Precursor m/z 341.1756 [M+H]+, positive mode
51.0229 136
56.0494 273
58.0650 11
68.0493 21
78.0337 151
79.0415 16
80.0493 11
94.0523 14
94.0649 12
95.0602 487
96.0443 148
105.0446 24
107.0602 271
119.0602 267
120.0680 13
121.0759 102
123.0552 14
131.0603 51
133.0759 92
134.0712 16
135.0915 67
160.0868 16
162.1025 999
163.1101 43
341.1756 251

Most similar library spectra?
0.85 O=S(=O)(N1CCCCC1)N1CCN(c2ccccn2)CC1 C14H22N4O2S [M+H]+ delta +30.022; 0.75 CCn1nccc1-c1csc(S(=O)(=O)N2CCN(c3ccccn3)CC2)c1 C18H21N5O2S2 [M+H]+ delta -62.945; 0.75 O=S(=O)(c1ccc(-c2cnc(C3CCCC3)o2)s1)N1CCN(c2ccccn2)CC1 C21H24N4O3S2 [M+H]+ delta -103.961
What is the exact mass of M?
340.1688
Formulas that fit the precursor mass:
C22H20N4 (-1.4 ppm), C19H26F2OS (+3.2 ppm), C19H29FS2 (-3.4 ppm); 23 CHNOPSFCl formulas within 5 ppm
Formula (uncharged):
C22H20N4
What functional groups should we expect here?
benzene ring, pyridine, piperazine
In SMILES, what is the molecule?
c1ccc(N2CCN(N=C3c4ccccc4-c4ccccc43)CC2)nc1
Instrument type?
Orbitrap ID-X, MSn scans merged into one pseudo-MS2
Which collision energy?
stepped or merged NCE 20/30/40/60
